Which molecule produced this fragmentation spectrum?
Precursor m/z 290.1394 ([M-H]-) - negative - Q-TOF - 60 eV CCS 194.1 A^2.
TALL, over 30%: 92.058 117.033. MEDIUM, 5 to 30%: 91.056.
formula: C16H21NO4
smiles: CCN(C(=O)Cc1cccc(C(=O)O)c1)C1CCCOC1
